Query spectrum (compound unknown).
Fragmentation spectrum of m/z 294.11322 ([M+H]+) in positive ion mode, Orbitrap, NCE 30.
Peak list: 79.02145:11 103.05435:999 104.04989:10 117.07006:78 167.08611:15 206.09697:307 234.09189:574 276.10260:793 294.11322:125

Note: [M+H]+ assumed; M = 294.11322 - 1.0073 = 293.1059 Da.
Q: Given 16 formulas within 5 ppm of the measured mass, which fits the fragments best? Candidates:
C11H15N7OS +0.2 ppm, 68%
C9H17FN5O3P +2.2 ppm, 100%
C18H15NO3 +2.6 ppm, 100%
C10H16F5NO3 +3.1 ppm, 60%
C8H13F2N7O3 +3.9 ppm, 100%
Result: C18H15NO3 (+2.6 ppm, RDBE 12). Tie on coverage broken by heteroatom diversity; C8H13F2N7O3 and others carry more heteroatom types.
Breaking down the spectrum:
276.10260 C18H14NO2+, loss of water (H2O)
234.09189 C16H12NO+, loss of acetic acid (C2H4O2)
206.09697 C15H12N+, loss of C3H4O3
Substructures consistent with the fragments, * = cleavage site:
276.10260 *C(=O)CCc1nc(-c2ccccc2)c(-c2ccccc2)o1
234.09189 *Cc1nc(-c2ccccc2)c(-c2ccccc2)o1
The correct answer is oxaprozin, C18H15NO3, SMILES O=C(O)CCc1nc(-c2ccccc2)c(-c2ccccc2)o1.
Chemical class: Azoles / Oxazoles
